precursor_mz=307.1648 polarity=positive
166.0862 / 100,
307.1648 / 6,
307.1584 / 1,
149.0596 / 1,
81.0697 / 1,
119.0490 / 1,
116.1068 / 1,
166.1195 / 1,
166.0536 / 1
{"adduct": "[M+H]+", "formula": "C16H22N2O4", "precursor_ion": "C16H23N2O4+", "groups": "alcohol; urea; benzene ring", "smiles": "O=C(NCC1COc2ccccc2O1)NC1CCC(O)CC1", "instrument": "Orbitrap ID-X", "collision_energy": "NCE 20%"}
